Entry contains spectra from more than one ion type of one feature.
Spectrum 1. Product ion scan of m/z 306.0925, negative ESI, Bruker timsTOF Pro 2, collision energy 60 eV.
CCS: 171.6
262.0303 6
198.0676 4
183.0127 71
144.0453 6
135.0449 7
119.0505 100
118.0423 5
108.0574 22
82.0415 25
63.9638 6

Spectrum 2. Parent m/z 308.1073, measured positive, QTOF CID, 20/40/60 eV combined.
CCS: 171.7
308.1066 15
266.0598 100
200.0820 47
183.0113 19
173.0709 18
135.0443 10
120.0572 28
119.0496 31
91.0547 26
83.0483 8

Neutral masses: 307.0998 from 306.0925 as [M-H]-; 307.1000 from 308.1073 as [M+H]+.
1. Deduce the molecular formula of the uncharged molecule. C14H17N3O3S
2. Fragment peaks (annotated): from the [M+H]+ precursor, 266.0598 C11H12N3O3S+, 183.0113 C8H7O3S+, 119.0496 C8H7O+, 91.0547 C7H7+
3. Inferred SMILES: CC(C)n1nccc1NS(=O)(=O)c1ccc2c(c1)CCO2
